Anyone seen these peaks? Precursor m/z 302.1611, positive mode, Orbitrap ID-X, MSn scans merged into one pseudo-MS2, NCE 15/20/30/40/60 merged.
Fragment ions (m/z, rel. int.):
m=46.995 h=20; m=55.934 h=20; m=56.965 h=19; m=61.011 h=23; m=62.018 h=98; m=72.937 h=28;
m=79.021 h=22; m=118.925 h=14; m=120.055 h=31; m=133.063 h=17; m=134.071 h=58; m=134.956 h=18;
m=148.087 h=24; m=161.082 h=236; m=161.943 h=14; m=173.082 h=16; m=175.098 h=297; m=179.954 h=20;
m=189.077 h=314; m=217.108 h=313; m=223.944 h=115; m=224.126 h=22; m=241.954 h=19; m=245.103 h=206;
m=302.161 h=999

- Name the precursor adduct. [M+H]+
- Elemental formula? C15H19N5O2
- Precursor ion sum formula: C15H20N5O2+
- Does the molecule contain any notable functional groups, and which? amide; pyridine; morpholine; imidazole
- What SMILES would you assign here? Cn1c(N2CCOC(C(=O)NC3CC3)C2)nc2cccnc21
- Compound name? N-cyclopropyl-4-{3-methyl-3H-imidazo[4,5-b]pyridin-2-yl}morpholine-2-carboxamide
